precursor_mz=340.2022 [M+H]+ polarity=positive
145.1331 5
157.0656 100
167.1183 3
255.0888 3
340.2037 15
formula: C20H25N3O2
smiles: CN1C2CCC1CN(C(=O)NC(c1ccccc1)c1ccco1)CC2
instrument: Bruker timsTOF Pro 2
collision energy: 20 eV
ccs: 181.6
